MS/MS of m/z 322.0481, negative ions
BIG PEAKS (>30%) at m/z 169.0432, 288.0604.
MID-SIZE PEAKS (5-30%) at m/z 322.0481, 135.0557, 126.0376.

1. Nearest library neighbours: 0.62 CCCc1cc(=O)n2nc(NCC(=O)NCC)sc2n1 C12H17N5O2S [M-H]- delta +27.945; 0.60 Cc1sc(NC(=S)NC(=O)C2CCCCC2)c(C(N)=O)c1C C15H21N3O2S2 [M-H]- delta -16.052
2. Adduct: [M-H]-
3. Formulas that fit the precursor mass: C8H17Cl2F2N5S (+1.2 ppm), C14H14NO6P (-1.5 ppm), C14H14FN3OS2 (-2.6 ppm); 40 CHNOPSFCl formulas within 5 ppm
4. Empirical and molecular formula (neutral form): C14H14FN3OS2
5. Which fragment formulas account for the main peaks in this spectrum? 169.0432 C7H9N2OS-, 126.0376 C6H8NS-
6. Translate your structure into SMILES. Cc1sc(NC(=S)Nc2ccc(F)cc2)c(C(N)=O)c1C
7. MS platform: Orbitrap ID-X
8. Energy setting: NCE 15
